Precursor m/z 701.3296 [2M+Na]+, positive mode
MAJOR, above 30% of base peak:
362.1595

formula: C18H21N5O2
fragments: 362.1595 C18H21N5NaO2+
instrument: Bruker timsTOF Pro 2
collision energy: stepped 20/40/60 eV
ccs: 249.1
